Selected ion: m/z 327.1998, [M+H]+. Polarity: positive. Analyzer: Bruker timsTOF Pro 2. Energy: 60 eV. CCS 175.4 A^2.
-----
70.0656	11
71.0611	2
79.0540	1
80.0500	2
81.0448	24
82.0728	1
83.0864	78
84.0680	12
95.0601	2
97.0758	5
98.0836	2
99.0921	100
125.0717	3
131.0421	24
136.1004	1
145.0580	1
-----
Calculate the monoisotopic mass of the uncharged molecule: 326.1918. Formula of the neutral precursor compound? C16H24F2N4O. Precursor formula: C16H25F2N4O+. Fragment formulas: 131.0421 C5H5F2N2+; 125.0717 C6H9N2O+; 99.0921 C5H11N2+; 97.0758 C5H9N2+; 84.0680 C4H8N2+; 83.0864 C6H11+; 81.0448 C4H5N2+; 70.0656 C4H8N+. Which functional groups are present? amide; tertiary amine; piperazine; imidazole. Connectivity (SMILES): CC(C)(C(=O)N1CCN(Cc2nccn2C(F)F)CC1)C1CC1.
